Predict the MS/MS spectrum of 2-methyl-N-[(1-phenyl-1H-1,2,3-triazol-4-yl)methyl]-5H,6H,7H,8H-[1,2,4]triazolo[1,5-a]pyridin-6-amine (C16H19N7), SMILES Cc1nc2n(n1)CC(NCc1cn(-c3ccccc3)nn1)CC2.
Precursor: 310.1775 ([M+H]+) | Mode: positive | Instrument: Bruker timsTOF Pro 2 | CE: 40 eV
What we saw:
{"productMz": [68.0497,106.0654,130.0652,134.0716,136.0872,146.0713,163.0981,189.1136],
 "abundance": [9,8,20,16,100,8,7,10],
 "annotation": ["C4H6N+","","","C7H8N3+","C7H10N3+","C8H8N3+","C8H11N4+","C10H13N4+"]}
CCS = 168.7
